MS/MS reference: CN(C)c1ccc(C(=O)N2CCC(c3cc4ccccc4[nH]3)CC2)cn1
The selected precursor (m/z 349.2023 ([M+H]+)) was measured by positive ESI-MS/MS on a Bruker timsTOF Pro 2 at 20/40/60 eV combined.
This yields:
349.203,"0.84"(C21H25N4O+) 151.087,"0.14"(C8H11N2O+) 149.071,"1.00"(C8H9N2O+) 135.056,"0.07"(C7H7N2O+) 121.076,"0.05"(C7H9N2+) 108.045,"0.02"(C6H6NO+) 94.065,"0.11"(C6H8N+) 80.050,"0.04"(C5H6N+) 78.034,"0.02"(C5H4N+)
CCS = 177.8
